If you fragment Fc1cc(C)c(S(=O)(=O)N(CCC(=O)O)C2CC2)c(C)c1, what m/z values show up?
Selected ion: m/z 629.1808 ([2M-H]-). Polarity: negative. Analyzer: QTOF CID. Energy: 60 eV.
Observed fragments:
64.972:2 187.023:25 242.066:100
